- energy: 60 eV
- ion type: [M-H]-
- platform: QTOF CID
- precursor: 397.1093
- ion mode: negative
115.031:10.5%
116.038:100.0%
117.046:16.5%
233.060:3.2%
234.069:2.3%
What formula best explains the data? C18H18N6O3S. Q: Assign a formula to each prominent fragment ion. 117.046 C7H5N2-, 116.038 C7H4N2-, 115.031 C7H3N2-. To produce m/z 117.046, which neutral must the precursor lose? C11H12N4O3S. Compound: N-[2-(pyrrolidine-1-carbonyl)phenyl]-3-(1H-1,2,3,4-tetrazol-1-yl)benzene-1-sulfonamide. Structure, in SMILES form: O=C(c1ccccc1NS(=O)(=O)c1cccc(-n2cnnn2)c1)N1CCCC1.
